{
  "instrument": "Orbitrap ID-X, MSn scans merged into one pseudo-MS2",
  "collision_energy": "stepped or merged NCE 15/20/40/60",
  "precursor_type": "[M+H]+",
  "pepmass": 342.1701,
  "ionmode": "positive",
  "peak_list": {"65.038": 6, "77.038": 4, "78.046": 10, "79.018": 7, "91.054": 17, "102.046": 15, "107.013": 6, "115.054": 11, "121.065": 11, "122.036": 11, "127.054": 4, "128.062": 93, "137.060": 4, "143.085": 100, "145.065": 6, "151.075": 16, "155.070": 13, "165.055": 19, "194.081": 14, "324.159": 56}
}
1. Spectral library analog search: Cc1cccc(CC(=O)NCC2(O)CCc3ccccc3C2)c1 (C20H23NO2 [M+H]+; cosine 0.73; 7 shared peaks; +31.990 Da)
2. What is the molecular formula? C20H23NO4
3. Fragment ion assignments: 324.159 C20H22NO3+; 143.085 C11H11+; 128.062 C10H8+
4. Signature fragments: 91.054 = benzyl/tropylium
5. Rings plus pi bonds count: 10
6. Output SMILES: COc1cc(OC)cc(C(=O)NCC2(O)CCc3ccccc3C2)c1
